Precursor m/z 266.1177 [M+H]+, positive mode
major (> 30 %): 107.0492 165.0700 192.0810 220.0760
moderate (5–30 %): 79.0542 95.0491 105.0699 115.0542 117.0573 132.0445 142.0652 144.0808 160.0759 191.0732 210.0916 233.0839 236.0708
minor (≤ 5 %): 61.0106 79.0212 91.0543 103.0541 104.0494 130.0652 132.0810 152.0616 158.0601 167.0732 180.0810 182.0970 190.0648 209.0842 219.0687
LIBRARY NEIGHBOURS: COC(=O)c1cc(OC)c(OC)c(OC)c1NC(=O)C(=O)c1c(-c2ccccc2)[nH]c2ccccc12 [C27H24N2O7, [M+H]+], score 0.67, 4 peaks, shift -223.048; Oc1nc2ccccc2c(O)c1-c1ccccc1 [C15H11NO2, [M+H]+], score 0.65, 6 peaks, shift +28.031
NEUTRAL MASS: 265.1103
FORMULA: C17H15NO2
FRAGMENTS: 220.0760 C15H10NO+, 192.0810 C14H10N+, 165.0700 C13H9+
SMILES: CCOc1ccccc1C=C1C(=O)Nc2ccccc21
INSTRUMENT: Orbitrap ID-X
COLLISION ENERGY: 60% (normalized)
